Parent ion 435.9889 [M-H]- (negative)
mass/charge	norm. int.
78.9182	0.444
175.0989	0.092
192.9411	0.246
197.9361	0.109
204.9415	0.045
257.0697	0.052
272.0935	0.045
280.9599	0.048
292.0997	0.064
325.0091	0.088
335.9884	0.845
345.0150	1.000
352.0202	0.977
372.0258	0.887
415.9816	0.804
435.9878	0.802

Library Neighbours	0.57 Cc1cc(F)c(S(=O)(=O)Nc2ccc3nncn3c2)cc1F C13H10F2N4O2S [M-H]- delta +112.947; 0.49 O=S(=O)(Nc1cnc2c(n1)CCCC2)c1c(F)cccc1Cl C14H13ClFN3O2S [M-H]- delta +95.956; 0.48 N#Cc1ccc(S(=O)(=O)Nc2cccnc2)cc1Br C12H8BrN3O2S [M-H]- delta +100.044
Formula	C16H13BrFN5O2S
Precursor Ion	C16H12BrFN5O2S-
Smiles	CC(C)c1nnc2ccc(NS(=O)(=O)c3cc(Br)c(C#N)cc3F)cn12
Instrument	Bruker timsTOF Pro 2
Collision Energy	20/40/60 eV combined
Ccs	186.7
